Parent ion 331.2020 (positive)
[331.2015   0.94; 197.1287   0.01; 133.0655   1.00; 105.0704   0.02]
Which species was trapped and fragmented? [M+H]+. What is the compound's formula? C19H26N2O3. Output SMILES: CCc1ccccc1C(=O)N1CCC(C2OCCC2C(N)=O)CC1. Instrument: Bruker timsTOF Pro 2. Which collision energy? 20 eV. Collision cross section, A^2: 180.3.
